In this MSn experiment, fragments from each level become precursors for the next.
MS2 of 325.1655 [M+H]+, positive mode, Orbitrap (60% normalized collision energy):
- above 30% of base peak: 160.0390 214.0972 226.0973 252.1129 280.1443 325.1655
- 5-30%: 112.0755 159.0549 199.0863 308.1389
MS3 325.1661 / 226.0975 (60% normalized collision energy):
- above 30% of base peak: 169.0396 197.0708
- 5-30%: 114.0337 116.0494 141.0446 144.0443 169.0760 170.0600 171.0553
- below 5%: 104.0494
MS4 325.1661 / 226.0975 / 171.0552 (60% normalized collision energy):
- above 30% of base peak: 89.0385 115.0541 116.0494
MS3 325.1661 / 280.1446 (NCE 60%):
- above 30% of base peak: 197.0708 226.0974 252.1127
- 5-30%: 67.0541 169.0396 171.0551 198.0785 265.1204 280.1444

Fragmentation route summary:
C18H21N4O2+, minus C5H9NO gives C13H12N3O+, minus C3H5N gives C10H7N2O+
C18H21N4O2+, minus CH3NO gives C17H18N3O+
Q: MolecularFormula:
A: C18H20N4O2
Q: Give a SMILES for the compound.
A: C1(C(N)=O)CCN(c2nc(CC)nc3c2oc2ccccc23)CC1
